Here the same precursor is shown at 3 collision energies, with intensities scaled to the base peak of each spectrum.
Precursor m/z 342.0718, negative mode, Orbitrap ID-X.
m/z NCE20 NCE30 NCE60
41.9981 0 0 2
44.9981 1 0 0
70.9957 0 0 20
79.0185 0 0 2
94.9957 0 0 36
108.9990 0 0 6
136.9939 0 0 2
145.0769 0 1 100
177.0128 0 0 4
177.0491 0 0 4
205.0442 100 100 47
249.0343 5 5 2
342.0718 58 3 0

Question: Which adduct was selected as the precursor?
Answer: [M-H]-
Question: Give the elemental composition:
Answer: C17H14FN3O2S
Question: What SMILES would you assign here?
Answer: Cc1c(C(=O)Nc2ccc(F)cc2)sc2nc3n(c(=O)c12)CCC3
